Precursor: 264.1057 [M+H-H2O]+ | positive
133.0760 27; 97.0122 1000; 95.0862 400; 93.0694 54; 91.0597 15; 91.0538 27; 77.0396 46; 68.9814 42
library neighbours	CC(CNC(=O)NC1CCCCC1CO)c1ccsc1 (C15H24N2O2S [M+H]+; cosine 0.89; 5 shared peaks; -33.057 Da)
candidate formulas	C7H19N7OS2 (-0.9 ppm), C14H19NO3S (+1.5 ppm), C11H17F2NO5 (+5.4 ppm), C10H19NO8 (-7.4 ppm); 19 CHNOPSFCl formulas within 10 ppm
formula	C14H19NO3S
smiles	C1CCCC(CNC(=O)Cc2ccsc2)(C(=O)O)C1
instrument	Bruker timsTOF Pro 2
collision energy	60 eV
ccs	161.5
